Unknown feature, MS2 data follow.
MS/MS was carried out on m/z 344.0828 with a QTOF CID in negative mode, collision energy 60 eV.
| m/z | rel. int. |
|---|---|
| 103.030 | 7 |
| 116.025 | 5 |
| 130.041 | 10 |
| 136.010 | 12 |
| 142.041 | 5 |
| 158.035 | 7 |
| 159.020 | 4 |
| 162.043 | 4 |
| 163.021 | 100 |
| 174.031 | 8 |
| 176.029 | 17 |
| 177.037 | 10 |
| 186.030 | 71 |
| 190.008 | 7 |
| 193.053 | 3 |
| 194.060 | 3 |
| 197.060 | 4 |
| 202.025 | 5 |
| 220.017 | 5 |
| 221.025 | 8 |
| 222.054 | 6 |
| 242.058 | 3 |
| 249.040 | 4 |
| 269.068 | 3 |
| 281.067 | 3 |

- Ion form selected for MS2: [M-H]-
- Mass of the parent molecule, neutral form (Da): 345.0896
- What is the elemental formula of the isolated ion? C15H14N5O3S-
- Peak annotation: 186.030 C9H4N3O2-, 176.029 C8H6N3S-, 130.041 C7H4N3-
- Peak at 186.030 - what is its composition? C9H4N3O2-
- Single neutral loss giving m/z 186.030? C6H10N2OS
- Suggest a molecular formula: C15H15N5O3S
- Rings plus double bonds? 11
- Contained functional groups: ester; methoxy; thioether; pyridine; pyrazole; pyrimidine
- Enter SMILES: COC(=O)c1cc(C)nc2nc(SCc3cnn(C)c3)[nH]c(=O)c12
